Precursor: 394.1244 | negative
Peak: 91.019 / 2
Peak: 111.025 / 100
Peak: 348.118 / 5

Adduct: [M+HCOO]-
Formula: C17H20FN3O2S
Fragments: 348.118 C17H19FN3O2S-, 111.025 C6H4FO-
Neutral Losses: CH2O2 (formic acid from the adduct) to 348.118
Smiles: CC(COc1cccc(F)c1)NC(=O)NC(c1nccs1)C1CC1
Instrument: Bruker timsTOF Pro 2
Collision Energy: stepped 20/40/60 eV
Ccs: 196.5
